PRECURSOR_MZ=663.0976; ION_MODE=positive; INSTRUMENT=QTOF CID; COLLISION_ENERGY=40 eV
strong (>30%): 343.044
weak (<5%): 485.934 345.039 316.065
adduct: [2M+Na]+
neutral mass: 320.0539
formula: C13H12ClF3N2O2
